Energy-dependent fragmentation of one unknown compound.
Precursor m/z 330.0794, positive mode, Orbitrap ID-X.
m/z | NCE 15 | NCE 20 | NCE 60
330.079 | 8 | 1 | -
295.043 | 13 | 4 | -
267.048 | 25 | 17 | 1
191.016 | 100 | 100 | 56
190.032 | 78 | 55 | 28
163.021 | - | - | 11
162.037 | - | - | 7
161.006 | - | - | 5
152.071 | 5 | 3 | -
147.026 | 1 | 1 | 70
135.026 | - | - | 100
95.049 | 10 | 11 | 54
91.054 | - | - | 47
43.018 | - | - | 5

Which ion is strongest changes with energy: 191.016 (C10H7O2S+) at the low end, 135.026 (C8H7S+) at the high end.
1. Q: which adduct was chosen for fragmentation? [M+H]+
2. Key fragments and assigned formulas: 295.043 C17H11O3S+, 267.048 C16H11O2S+, 191.016 C10H7O2S+, 190.032 C10H8NOS+, 163.021 C9H7OS+, 147.026 C9H7S+, 135.026 C8H7S+, 95.049 C6H7O+
3. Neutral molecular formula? C17H15NO4S
4. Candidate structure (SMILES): Cc1ccc(CC(=O)NCc2c(C(=O)O)sc3ccccc23)o1
